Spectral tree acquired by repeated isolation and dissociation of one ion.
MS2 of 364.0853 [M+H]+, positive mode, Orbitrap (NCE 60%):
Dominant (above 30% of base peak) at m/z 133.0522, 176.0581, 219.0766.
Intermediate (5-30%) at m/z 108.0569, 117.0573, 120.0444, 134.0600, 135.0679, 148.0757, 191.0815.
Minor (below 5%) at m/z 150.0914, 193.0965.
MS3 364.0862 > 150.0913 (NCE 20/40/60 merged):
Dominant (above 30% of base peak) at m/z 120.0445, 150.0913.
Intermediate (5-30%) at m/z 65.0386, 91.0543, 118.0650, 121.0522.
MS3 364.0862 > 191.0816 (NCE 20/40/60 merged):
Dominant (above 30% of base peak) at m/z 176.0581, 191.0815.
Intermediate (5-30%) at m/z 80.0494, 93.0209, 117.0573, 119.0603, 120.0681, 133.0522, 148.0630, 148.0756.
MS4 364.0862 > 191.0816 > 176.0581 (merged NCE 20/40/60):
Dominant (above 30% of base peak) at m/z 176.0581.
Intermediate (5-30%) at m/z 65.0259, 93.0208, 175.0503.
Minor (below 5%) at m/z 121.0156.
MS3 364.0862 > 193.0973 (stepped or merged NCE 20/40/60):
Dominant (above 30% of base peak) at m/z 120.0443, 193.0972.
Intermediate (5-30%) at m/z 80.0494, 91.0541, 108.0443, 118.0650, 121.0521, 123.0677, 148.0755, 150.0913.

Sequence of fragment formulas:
C17H16ClFN3O3+ -(C8H4ClFN2O2)-> C9H12NO+
C17H16ClFN3O3+ -(C7H5ClFNO)-> C10H11N2O2+ -(CH3)-> C9H8N2O2+
C17H16ClFN3O3+ -(C7H3ClFNO)-> C10H13N2O2+
formula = C17H15ClFN3O3
smiles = COc1ccc(C(=O)Nc2cccc(F)c2Cl)cc1N1CCNC1=O
